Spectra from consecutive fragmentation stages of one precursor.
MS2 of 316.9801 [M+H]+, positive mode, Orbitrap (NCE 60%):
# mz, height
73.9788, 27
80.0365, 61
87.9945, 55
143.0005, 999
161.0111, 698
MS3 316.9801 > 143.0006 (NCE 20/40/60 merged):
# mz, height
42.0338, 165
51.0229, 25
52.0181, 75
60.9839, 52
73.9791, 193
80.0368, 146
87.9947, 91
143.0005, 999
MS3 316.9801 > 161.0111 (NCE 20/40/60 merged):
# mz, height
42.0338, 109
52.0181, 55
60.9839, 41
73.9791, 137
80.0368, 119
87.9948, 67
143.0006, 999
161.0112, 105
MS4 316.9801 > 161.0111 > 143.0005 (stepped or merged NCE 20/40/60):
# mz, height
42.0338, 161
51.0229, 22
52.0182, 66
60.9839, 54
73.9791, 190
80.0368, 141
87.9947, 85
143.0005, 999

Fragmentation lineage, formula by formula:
C10H11BrClN4O+ -(C5H7BrN2)-> C5H4ClN2O+
Question: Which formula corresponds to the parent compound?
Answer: C10H10BrClN4O
Question: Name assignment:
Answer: (4-bromo-3,5-dimethyl-1H-pyrazol-1-yl)(4-chloro-1-methyl-1H-pyrazol-3-yl)methanone
Question: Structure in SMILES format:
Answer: Cc1c(Br)c(C)nn1C(=O)c1nn(C)cc1Cl
